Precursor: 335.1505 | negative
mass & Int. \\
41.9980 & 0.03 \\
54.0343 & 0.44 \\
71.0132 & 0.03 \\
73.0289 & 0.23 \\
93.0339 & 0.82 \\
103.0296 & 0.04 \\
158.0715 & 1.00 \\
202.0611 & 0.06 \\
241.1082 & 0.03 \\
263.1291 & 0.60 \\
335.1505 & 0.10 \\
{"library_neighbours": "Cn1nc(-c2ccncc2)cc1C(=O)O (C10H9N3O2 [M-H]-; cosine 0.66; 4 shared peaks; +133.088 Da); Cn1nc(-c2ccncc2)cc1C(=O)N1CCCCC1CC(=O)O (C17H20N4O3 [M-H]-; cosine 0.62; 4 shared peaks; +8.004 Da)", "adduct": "[M-H]-", "neutral_mass": "336.1586", "formula": "C19H20N4O2", "groups": "amide; benzene ring; pyridine; pyrazole", "smiles": "CC(Oc1ccccc1)C(=O)NCc1cc(-c2ccncc2)nn1C", "instrument": "Orbitrap ID-X", "collision_energy": "NCE 20/30/60 merged"}
